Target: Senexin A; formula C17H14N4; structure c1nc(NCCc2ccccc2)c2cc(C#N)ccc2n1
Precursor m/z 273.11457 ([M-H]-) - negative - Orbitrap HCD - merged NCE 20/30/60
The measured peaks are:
MZ,RelativeIntensity,ion
273.11351,1000,C17H13N4-
182.05925,353,C10H6N4-
169.05158,223,C9H5N4-
142.04079,102,C8H4N3-
